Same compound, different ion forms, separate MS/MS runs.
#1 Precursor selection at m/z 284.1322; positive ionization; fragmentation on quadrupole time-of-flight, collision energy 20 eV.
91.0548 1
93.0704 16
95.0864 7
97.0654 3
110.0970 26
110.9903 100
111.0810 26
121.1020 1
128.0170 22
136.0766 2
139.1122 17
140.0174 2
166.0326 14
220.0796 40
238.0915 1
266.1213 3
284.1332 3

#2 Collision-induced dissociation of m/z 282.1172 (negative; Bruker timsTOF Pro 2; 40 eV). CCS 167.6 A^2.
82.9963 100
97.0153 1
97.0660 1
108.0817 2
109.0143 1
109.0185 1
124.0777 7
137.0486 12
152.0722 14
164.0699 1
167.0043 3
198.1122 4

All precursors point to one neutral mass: 283.1249 from 284.1322 as [M+H]+, 283.1245 from 282.1172 as [M-H]-.
- Determine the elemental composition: C14H21NO3S
- Fragment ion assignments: from the [M+H]+ precursor, 220.0796 C12H14NOS+; 128.0170 C5H6NOS+; 111.0810 C7H11O+; 110.9903 C5H3OS+; 110.0970 C7H12N+
- Report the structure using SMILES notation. CCOC1CC(O)(CNC(=O)c2cccs2)C1(C)C
- What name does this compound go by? N-[(3-ethoxy-1-hydroxy-2,2-dimethylcyclobutyl)methyl]thiophene-2-carboxamide
